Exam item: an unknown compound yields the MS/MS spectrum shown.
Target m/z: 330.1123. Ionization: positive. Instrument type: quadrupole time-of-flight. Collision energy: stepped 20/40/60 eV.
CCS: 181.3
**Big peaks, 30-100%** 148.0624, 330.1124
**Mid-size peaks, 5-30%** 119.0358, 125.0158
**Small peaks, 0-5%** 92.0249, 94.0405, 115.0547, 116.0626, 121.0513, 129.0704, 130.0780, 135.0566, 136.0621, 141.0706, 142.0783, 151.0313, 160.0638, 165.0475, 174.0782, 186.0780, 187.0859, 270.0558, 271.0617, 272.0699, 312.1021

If [M+H]+ is correct, the neutral compound is 330.1123 - 1.0073 = 329.1050 Da.
Formula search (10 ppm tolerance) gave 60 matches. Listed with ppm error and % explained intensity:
C11H13F2N7O3 +0.7 ppm, 96%
C12H17FN5O3P -0.9 ppm, 94%
C13H17ClFN5O2 -1.4 ppm, 93%
C16H16ClN5O +2.1 ppm, 97%
C15H16N5O2P +2.6 ppm, 95%
Fragment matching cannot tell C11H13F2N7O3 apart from C16H16ClN5O; the correct formula is C16H16ClN5O (+2.1 ppm, RDBE 11).
With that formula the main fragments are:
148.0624 C6H6N5+, loss of C10H11ClO
125.0158 C7H6Cl+, loss of C9H11N5O; chlorobenzyl
121.0513 C5H5N4+, loss of C11H12ClNO
119.0358 C5H3N4+, loss of C11H14ClNO
Matched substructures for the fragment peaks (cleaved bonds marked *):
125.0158 *C(*)c1ccc(Cl)cc1
121.0513 *c1ncnc2nc[nH]c12
119.0358 *c1ncnc2nc[nH]c12
Everything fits [(3S,4R)-4-(4-chlorophenyl)-1-(7H-purin-6-yl)pyrrolidin-3-yl]methanol, C16H16ClN5O, SMILES OCC1CN(c2ncnc3nc[nH]c23)CC1c1ccc(Cl)cc1.
Stereo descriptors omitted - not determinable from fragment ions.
